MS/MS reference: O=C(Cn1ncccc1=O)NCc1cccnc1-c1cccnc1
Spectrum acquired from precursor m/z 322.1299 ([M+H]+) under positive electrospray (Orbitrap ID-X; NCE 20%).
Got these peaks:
strong (>30%): 322.1299 [C17H16N5O2+]
medium (5-30%): 186.1026 [C11H12N3+] 137.0345 [C6H5N2O2+] 169.0761 [C11H9N2+]
